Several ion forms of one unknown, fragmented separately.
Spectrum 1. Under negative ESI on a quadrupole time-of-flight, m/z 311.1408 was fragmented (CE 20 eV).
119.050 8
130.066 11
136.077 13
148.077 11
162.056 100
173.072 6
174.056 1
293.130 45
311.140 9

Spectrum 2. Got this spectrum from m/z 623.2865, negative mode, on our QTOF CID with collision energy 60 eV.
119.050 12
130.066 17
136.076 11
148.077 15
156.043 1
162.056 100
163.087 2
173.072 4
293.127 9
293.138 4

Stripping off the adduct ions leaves 312.1481 from 311.1408 as [M-H]-; 312.1469 from 623.2865 as [2M-H]-.
Which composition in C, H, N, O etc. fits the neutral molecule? C18H20N2O3. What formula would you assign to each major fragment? from the [M-H]- precursor, 293.130 C18H17N2O2-; 162.056 C9H8NO2-; 148.077 C9H10NO-; 136.077 C8H10NO-; 130.066 C9H8N-. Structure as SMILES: O=C(NCCc1cccc(O)c1)NC1c2ccccc2CC1O.
